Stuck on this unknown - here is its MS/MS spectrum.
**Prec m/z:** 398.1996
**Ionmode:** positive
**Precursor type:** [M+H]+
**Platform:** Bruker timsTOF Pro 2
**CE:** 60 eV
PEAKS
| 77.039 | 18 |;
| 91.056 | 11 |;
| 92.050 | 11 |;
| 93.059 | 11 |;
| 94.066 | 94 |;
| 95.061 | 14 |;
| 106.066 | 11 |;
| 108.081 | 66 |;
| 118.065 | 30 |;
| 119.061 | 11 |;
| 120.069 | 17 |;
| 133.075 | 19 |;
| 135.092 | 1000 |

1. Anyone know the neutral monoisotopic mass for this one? 397.1914
2. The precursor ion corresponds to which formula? C21H25FN5O2+
3. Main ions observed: 135.092 C8H11N2+, 108.081 C7H10N+
4. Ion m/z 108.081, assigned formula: C7H10N+
5. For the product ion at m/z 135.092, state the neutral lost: C13H14FN3O2
6. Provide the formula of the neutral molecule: C21H24FN5O2
7. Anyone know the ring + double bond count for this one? 12
8. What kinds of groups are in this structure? amide; benzene ring; pyrazole; aryl fluoride
9. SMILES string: c1(-c2noc(CCCC(=O)N(C)C3CCCc4c3cnn4C)n2)ccc(F)cc1
